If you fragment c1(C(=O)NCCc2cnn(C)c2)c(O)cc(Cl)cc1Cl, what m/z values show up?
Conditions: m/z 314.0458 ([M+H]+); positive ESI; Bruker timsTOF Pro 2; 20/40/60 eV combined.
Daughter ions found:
- +++ above 30% of base peak: 314.046, 188.951, 126.104, 109.077
- ++ 5-30%: 132.961
- + below 5%: 83.061, 82.066, 80.050
